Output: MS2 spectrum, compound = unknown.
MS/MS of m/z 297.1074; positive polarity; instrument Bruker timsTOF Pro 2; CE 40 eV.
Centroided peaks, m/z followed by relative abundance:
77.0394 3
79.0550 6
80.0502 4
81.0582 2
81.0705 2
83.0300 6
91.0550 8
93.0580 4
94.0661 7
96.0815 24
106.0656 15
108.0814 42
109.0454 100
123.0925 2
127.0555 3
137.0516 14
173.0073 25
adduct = [M+H]+
diagnostic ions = 109.0454 = fluorobenzyl
formula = C14H17FN2O2S
groups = nitrile; sulfonamide; benzene ring; aryl fluoride
smiles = Cc1ccc(S(=O)(=O)N(CCC#N)CC2CC2)cc1F
